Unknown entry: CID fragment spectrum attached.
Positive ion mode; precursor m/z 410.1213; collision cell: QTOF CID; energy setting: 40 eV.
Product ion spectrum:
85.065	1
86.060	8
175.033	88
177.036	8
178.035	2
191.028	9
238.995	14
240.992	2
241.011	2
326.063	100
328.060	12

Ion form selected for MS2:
[M+H]+
Give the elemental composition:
C18H23N3O4S2
Structure, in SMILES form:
CC(C)CC(=O)Nc1nc(-c2ccc(S(=O)(=O)N3CCOCC3)cc2)cs1
Name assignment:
3-methyl-N-{4-[4-(morpholine-4-sulfonyl)phenyl]-1,3-thiazol-2-yl}butanamide
